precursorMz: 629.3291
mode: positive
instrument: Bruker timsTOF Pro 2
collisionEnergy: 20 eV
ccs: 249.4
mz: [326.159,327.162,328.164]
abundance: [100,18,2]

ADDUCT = [2M+Na]+
FORMULA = C15H21N5O2
PRECURSOR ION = C30H42N10NaO4+
